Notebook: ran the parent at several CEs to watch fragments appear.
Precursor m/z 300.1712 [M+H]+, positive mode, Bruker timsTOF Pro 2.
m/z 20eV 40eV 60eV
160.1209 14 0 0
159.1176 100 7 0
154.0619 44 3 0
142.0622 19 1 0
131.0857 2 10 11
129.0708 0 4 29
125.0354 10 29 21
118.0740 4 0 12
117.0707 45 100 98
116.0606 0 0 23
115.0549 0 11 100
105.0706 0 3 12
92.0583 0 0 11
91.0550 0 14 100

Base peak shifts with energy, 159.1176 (C12H15+) first, then 91.0550 (C7H7+) at the top of the ramp.
Molecular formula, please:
C17H21N3O2
Proposed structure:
Cc1cc(NC(=O)N2CCC(c3ccccc3)C2(C)C)no1
Name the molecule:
2,2-dimethyl-N-(5-methyl-1,2-oxazol-3-yl)-3-phenylpyrrolidine-1-carboxamide
